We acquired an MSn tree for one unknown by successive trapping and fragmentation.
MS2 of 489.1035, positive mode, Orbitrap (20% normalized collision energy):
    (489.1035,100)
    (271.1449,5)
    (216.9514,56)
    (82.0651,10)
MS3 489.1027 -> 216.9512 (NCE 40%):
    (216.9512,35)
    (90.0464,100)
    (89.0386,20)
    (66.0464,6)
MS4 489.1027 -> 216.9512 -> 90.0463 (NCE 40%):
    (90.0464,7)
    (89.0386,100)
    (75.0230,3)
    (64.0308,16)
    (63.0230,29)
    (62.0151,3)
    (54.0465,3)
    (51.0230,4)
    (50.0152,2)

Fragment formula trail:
C23H26IN2O2+ -(C16H20N2O2)-> C7H6I+ -(I)-> C7H6+
1. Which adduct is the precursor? [M+H]+
2. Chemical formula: C23H25IN2O2
3. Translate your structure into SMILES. O=C1CCC(c2ccccc2)(C2CCN(Cc3ccc(I)cc3)CC2)C(=O)N1
4. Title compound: mAChR-IN-1
